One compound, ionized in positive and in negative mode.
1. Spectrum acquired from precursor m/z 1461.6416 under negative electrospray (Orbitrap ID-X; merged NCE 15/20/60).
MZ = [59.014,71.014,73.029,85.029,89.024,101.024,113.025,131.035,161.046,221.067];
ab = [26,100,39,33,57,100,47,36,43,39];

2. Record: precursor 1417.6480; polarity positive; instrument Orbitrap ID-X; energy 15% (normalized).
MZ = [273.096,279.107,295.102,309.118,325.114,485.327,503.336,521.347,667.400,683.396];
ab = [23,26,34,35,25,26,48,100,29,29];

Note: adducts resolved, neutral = 1416.6434 from 1461.6416 as [M+HCOO]-; 1416.6407 from 1417.6480 as [M+H]+.
{"formula": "C64H104O34", "fragments": "from the [M+HCOO]- precursor, 161.046 C6H9O5-; 113.025 C5H5O3-; 101.024 C4H5O3-; 89.024 C3H5O3-; 71.014 C3H3O2-", "smiles": "CC1OC(OC2C(OC(=O)C34CCC(C)(C)CC3C3=CCC5C6(C)CC(O)C(OC7OC(COC8OC(COC9OC(CO)C(O)C(O)C9O)C(O)C(O)C8O)C(O)C(O)C7O)C(CO)(CO)C6CCC5(C)C3(C)CC4O)OCC(O)C2O)C(O)C(O)C1OC1OCC(O)C(O)C1O", "name": "Deapi-platycoside E", "reported_from": "Platycodon grandiflorus"}
